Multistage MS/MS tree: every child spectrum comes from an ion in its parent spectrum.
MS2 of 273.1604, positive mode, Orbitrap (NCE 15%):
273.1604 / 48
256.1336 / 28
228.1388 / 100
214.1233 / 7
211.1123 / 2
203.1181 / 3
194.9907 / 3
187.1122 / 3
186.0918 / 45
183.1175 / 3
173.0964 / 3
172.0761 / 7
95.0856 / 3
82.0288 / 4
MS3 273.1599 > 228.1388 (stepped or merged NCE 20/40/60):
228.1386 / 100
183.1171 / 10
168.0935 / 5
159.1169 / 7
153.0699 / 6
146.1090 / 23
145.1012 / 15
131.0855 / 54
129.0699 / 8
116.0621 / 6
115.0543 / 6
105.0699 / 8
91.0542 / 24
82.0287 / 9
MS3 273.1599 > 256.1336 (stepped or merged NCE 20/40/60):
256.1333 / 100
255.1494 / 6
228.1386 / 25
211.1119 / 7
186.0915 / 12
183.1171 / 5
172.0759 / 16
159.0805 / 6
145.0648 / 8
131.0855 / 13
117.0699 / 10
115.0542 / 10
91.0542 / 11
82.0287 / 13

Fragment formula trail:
C16H21N2O2+ -(CH3NO)-> C15H18NO+
C16H21N2O2+ -(H3N)-> C16H18NO2+
{"adduct": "[M+H-H2O]+", "formula": "C16H22N2O3", "smiles": "CC(=CC=CC=CCc1cnco1)C(O)C(C)(C)C(N)=O", "name": "Phthoxazolin", "reported_from": "Streptomyces avermitilis, Streptomyces albus"}
